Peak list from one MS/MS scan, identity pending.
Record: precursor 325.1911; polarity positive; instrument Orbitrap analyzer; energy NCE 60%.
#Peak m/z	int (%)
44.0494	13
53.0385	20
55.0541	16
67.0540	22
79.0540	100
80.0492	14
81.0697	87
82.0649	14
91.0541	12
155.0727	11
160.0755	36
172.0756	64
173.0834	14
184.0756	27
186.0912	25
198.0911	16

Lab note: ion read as [M+H]+, so M = 325.1911 - 1.0073 = 324.1838 Da.
Of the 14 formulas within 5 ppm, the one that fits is C20H24N2O2 (+0.1 ppm, RDBE 10).
Given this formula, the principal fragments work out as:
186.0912 C12H12NO+, loss of C8H13NO
184.0756 C12H10NO+, loss of C8H15NO
172.0756 C11H10NO+, loss of C9H15NO
160.0755 C10H10NO+, loss of C10H15NO
81.0697 C6H9+, loss of C14H16N2O2
79.0540 C6H7+, loss of C14H18N2O2
67.0540 C5H7+, loss of C15H18N2O2
The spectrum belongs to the C20H24N2O2 compound C1CC2CC(C(O)c3ccnc4ccc(OC)cc34)N1CC2C=C.
Natural-product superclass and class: Alkaloids > Tryptophan alkaloids
